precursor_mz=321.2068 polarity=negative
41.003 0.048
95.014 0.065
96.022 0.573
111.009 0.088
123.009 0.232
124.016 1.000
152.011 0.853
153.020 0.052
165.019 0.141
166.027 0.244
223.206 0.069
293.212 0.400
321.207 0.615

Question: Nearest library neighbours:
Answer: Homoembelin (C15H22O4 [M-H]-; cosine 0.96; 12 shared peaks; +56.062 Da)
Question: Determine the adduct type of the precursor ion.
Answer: [M-H]-
Question: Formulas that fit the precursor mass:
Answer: C19H30O4 (-1.0 ppm), C13H31N4O3P (+2.2 ppm), C20H31FS (+3.2 ppm), C12H27FN6O3 (+3.8 ppm); 9 CHNOPSFCl formulas within 5 ppm
Question: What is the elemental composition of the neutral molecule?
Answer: C19H30O4
Question: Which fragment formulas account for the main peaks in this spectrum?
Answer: 293.212 C18H29O3-, 166.027 C8H6O4-, 165.019 C8H5O4-, 152.011 C7H4O4-, 124.016 C6H4O3-, 123.009 C6H3O3-, 111.009 C5H3O3-, 96.022 C5H4O2-
Question: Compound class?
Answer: Organooxygen compounds
Question: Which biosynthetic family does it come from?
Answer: Polyketides > Aromatic polyketides > Benzoquinones
Question: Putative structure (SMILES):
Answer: CCCCCCCCCCCCCC1=C(O)C(=O)C=C(O)C1=O
Question: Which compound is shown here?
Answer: Rapanone
Question: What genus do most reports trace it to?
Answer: Ardisia
Question: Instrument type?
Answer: Orbitrap ID-X
Question: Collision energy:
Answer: 60% (normalized)
